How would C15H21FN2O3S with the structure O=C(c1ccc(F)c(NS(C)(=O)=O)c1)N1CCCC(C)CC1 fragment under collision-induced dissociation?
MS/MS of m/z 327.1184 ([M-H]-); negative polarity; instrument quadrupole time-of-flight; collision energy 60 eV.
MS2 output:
strong (>30%): 89.0266 136.0197
medium (5-30%): 110.0406 249.1402 227.1187 90.0347 88.0192 177.0468 228.1258 247.1240 116.0132 229.1331 245.1093 185.0719 117.0216 116.0502
